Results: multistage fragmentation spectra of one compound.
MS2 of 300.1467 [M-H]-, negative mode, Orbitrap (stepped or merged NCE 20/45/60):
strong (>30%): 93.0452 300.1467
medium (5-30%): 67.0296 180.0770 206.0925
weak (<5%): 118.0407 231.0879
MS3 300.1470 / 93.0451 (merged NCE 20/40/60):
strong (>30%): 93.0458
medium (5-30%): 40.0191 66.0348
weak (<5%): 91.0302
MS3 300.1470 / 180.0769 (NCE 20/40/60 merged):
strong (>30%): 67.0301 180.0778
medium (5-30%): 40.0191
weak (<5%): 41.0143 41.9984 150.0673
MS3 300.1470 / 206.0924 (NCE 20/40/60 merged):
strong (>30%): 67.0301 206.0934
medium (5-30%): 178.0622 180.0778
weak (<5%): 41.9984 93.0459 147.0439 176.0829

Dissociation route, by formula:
C15H18N5O2-, minus C10H13N3O2 gives C5H5N2-
C15H18N5O2-, minus C7H8N2 gives C8H10N3O2-
C15H18N5O2-, minus C5H6N2 gives C10H12N3O2-
formula: C15H19N5O2
smiles: COCc1cc(=O)nc(N2CCN(c3ccccn3)CC2)[nH]1
